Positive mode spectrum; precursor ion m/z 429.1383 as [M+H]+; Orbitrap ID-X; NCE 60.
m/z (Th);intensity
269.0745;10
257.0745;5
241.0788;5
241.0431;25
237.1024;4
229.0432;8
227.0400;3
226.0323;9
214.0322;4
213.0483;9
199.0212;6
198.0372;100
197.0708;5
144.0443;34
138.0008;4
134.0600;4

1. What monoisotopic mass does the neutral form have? 428.1307
2. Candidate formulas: C14H25ClN4O9 (0.0 ppm), C24H20N4O2S (+0.8 ppm), C14H27F3O9S (-4.1 ppm), C18H22F2N4O4S (-4.6 ppm); 120 CHNOPSFCl formulas within 5 ppm
3. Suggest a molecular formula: C24H20N4O2S
4. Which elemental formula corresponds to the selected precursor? C24H21N4O2S+
5. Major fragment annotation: 269.0745 C15H13N2OS+; 257.0745 C14H13N2OS+; 241.0431 C13H9N2OS+; 229.0432 C12H9N2OS+; 226.0323 C13H8NOS+; 213.0483 C12H9N2S+; 198.0372 C12H8NS+; 144.0443 C9H6NO+
6. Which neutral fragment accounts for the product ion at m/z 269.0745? C9H8N2O
7. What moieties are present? amide, lactam, benzene ring, pyridine, indole
8. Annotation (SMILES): CCN1C(=O)c2cccnc2Sc2cc(CNC(=O)c3cccc4[nH]ccc34)ccc21
9. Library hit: N-[(6-ETHYL-5-OXO-5,6-DIHYDROPYRIDO[2,3-B][1,5]BENZOTHIAZEPIN-9-YL)METHYL]-1H-INDOLE-4-CARBOXAMIDE
